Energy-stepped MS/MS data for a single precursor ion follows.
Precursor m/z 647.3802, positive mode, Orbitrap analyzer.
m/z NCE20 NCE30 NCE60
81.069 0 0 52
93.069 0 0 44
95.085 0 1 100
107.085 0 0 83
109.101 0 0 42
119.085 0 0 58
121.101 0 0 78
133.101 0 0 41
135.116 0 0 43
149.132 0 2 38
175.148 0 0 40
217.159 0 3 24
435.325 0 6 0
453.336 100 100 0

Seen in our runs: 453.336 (C30H45O3+) tops the low-energy scan, 95.085 (C7H11+) tops the high-energy scan.
1. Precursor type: [M+H]+
2. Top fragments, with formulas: 453.336 C30H45O3+, 217.159 C15H21O+, 175.148 C13H19+, 149.132 C11H17+, 135.116 C10H15+, 133.101 C10H13+, 121.101 C9H13+, 119.085 C9H11+
3. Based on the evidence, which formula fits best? C36H54O10
4. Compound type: Lipids and lipid-like molecules / Prenol lipids
5. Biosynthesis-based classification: Terpenoids / Triterpenoids
6. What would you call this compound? Monoglucuronylglycyrrhetinic acid
7. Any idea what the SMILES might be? CC1(C(=O)O)CCC2(C)CCC3(C)C(=CC(=O)C4C5(C)CCC(OC6OC(C(=O)O)C(O)C(O)C6O)C(C)(C)C5CCC43C)C2C1
